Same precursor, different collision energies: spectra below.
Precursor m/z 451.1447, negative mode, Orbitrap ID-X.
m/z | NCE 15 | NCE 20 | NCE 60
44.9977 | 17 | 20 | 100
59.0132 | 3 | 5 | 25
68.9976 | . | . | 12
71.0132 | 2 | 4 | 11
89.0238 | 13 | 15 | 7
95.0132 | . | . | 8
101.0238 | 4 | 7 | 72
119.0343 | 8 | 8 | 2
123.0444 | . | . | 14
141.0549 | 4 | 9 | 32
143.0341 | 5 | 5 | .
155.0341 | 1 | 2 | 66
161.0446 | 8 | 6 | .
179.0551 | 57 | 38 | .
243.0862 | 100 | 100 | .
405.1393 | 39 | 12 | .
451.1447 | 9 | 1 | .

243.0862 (C11H15O6-) rules the low-energy spectrum, and 44.9977 (CHO2-) rules the high-energy one.
ADDUCT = [M+HCOO]-
FRAGMENTS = 405.1393 C17H25O11-, 243.0862 C11H15O6-, 179.0551 C6H11O6-, 155.0341 C7H7O4-, 141.0549 C7H9O3-, 123.0444 C7H7O2-, 101.0238 C4H5O3-, 89.0238 C3H5O3-
FORMULA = C17H26O11
SMILES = C1(O)C(OC2OC=C(C(=O)OC)C3CC(O)OC(C)C23)OC(CO)C(O)C1O
NAME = Morroniside
REPORTED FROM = Lonicera tatarica, Lonicera japonica and 6 more
